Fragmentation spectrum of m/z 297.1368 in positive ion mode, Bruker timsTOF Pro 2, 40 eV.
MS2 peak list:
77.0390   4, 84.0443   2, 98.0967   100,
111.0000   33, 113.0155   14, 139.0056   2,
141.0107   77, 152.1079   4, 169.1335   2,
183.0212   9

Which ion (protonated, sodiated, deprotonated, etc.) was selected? [M+H]+
Neutral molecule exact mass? 296.1292
The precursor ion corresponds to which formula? C15H22ClN2O2+
Characteristic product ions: 77.0390 = phenyl
Composition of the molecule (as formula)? C15H21ClN2O2
From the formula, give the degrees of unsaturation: 6
Canonical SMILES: CC1CC(N)CCN1C(=O)CCOc1cccc(Cl)c1
